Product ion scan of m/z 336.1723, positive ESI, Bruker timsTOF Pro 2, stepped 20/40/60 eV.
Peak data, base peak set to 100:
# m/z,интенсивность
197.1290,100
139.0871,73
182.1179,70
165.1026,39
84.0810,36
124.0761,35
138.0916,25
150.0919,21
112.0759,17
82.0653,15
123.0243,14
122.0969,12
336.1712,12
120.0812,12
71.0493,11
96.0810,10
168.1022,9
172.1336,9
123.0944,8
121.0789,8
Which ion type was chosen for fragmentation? [M+H]+. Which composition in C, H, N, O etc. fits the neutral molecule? C17H22FN3O3. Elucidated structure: COCC(O)CN1CCCCC1c1nnc(-c2ccccc2F)o1.
